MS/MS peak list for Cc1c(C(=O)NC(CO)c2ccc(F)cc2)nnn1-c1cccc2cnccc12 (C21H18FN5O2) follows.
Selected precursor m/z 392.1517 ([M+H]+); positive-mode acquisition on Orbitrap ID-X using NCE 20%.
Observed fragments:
[171.0553, 52]|[183.0917, 100]|[209.0710, 14]|[211.0867, 10]|[225.0897, 15]|[227.0816, 18]|[254.1037, 19] = C13H12N5O+|[364.1450, 10]
